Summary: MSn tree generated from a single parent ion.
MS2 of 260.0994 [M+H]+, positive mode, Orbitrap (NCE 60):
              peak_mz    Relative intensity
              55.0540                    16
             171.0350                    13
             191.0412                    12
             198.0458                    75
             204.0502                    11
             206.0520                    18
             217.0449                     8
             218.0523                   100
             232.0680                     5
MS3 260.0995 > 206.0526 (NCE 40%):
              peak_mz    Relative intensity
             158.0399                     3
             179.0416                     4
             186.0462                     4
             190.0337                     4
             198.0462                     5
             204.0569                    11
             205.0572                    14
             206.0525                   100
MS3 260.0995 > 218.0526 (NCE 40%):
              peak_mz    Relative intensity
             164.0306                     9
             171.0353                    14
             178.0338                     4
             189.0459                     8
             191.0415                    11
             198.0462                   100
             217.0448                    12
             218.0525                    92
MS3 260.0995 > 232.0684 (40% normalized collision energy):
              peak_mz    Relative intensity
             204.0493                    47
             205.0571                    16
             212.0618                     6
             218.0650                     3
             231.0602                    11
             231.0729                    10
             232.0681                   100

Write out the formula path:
C14H12F2N3+ -(C4H6)-> C10H6F2N3+
C14H12F2N3+ -(C3H6)-> C11H6F2N3+
C14H12F2N3+ -(C2H4)-> C12H8F2N3+
What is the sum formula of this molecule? C14H11F2N3
Assigned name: 6,8-difluoro-4-(pyrrolidin-1-yl)quinoline-3-carbonitrile
Molecular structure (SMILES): N#Cc1cnc2c(F)cc(F)cc2c1N1CCCC1
